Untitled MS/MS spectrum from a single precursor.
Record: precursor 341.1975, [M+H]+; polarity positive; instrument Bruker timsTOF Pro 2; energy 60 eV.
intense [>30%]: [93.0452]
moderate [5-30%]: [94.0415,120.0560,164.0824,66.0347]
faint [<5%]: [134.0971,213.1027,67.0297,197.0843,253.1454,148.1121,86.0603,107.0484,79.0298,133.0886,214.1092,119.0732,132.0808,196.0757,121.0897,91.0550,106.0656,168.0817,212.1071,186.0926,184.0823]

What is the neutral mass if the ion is [M+H]+? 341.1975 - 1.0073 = 340.1902 Da.
Neutral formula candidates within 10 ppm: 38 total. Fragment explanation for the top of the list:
C19H24N4O2 +0.9 ppm, 100%
C14H25ClN8 +3.4 ppm, 96%
C12H21FN10O +5.4 ppm, 98%
Assigned: C19H24N4O2; ppm error +0.9; rings + double bonds 10.
Fragment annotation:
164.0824 C8H10N3O+, loss of C11H15NO
134.0971 C9H12N+, loss of C10H13N3O2
120.0560 C6H6N3+, loss of C13H19NO2
94.0415 C4H4N3+, loss of C15H21NO2
66.0347 C4H4N+, loss of C15H21N3O2
The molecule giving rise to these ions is c1(N2CCOCC2)nccc(C(=O)N(C)c2cccc(C(C)C)c2)n1 (C19H24N4O2).
